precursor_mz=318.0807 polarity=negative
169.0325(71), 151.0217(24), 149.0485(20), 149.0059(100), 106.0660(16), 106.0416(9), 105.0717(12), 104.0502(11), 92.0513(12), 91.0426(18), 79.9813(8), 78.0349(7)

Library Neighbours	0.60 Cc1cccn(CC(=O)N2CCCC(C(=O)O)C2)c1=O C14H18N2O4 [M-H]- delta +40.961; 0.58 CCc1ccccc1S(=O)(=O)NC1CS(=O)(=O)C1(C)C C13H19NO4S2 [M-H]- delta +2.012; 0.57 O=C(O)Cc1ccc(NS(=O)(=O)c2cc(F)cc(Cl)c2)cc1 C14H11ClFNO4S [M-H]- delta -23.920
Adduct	[M-H]-
Neutral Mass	319.0878
Formula	C16H17NO4S
Smiles	CCc1ccccc1S(=O)(=O)Nc1ccc(CC(=O)O)cc1
Name	2-[4-(2-ethylbenzenesulfonamido)phenyl]acetic acid
Instrument	Bruker timsTOF Pro 2
Collision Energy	60 eV
Ccs	173.3
